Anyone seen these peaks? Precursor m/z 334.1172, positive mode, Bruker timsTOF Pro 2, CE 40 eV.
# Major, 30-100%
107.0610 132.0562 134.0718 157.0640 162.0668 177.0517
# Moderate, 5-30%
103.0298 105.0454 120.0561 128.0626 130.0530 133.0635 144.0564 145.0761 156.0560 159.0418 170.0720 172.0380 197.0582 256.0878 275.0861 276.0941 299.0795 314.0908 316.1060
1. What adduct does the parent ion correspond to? [M+H]+
2. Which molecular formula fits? C17H14F3N3O
3. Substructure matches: alcohol, aniline nitrogen, nitrile, benzene ring, pyridine, pyrrolidine, trifluoromethyl
4. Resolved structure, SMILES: N#Cc1cccnc1N1CC(O)CC1c1cccc(C(F)(F)F)c1
5. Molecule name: 2-{4-hydroxy-2-[3-(trifluoromethyl)phenyl]pyrrolidin-1-yl}pyridine-3-carbonitrile
